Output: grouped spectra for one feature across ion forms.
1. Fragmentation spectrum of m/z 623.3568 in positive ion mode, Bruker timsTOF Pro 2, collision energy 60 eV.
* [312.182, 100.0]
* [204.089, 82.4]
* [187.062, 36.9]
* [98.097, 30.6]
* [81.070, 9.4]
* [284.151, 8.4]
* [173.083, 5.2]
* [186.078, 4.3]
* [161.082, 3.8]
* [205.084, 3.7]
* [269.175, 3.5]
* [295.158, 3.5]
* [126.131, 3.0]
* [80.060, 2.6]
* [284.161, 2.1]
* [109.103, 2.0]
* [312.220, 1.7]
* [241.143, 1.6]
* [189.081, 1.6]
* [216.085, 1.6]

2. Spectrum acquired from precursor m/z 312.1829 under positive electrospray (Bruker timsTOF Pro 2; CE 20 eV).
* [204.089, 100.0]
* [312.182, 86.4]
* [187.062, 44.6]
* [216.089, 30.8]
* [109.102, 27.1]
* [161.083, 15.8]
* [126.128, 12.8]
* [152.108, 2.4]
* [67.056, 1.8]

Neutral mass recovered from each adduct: 311.1748 from 623.3568 as [2M+H]+; 311.1756 from 312.1829 as [M+H]+.
Q: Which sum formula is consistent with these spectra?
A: C17H21N5O
Q: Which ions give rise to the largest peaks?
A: from the [M+H]+ precursor, 216.089 C10H10N5O+; 204.089 C9H10N5O+; 187.062 C9H7N4O+; 161.083 C8H9N4+; 109.102 C8H13+
Q: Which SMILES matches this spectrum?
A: C1CN(C(=O)Nc2cnn(-c3ccccc3)n2)C1C1CCCC1
